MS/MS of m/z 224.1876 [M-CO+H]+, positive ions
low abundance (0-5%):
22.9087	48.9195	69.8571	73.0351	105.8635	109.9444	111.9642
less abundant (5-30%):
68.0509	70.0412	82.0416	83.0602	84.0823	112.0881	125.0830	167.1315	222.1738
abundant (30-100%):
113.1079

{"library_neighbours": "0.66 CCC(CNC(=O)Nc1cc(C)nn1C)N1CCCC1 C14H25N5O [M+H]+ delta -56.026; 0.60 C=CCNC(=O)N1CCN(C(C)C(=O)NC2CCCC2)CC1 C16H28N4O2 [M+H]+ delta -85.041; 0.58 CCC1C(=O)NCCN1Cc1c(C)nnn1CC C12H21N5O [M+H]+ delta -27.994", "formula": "C12H21N5O", "precursor_ion": "C11H22N5+", "name": "3-ethyl-4-{[1-(propan-2-yl)-1H-1,2,4-triazol-5-yl]methyl}piperazin-2-one", "smiles": "CCC1C(=O)NCCN1Cc1ncnn1C(C)C", "instrument": "Bruker timsTOF Pro 2", "collision_energy": "20/40/60 eV combined", "ccs": "152.4"}
